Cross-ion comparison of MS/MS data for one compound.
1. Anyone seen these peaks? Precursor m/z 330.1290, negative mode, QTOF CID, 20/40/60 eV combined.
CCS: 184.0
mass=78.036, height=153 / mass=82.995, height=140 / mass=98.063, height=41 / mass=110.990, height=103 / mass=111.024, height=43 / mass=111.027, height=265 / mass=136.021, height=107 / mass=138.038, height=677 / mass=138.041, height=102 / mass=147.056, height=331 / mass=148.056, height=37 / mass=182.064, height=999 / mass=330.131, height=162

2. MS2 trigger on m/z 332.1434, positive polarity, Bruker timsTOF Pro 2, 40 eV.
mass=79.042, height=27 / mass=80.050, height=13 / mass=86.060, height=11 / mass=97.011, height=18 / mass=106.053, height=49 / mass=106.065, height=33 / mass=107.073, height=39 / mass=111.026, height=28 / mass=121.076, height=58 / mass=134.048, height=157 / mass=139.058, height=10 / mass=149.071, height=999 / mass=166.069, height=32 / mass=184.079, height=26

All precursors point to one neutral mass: 331.1363 from 330.1290 as [M-H]-, 331.1361 from 332.1434 as [M+H]+.
formula	C17H21N3O2S
fragments	from the [M-H]- precursor, 182.064 C9H12NOS-, 147.056 C8H7N2O-, 138.038 C7H8NS-, 111.027 C6H7S-, 78.036 C5H4N-
smiles	CC1CN(C(=O)NC(C)c2ccncc2)CC(c2ccsc2)O1
